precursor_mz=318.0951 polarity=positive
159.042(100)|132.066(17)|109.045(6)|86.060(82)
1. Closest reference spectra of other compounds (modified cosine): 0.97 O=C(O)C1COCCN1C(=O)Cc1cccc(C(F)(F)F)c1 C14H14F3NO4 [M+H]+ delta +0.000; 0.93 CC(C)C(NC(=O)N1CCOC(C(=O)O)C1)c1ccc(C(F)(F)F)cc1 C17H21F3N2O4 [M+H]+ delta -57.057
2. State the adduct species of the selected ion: [M+H]+
3. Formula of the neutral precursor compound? C14H14F3NO4
4. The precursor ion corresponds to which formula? C14H15F3NO4+
5. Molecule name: 4-{2-[4-(trifluoromethyl)phenyl]acetyl}morpholine-3-carboxylic acid
6. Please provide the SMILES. O=C(O)C1COCCN1C(=O)Cc1ccc(C(F)(F)F)cc1
7. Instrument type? Bruker timsTOF Pro 2
8. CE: 40 eV
9. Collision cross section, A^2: 169.3
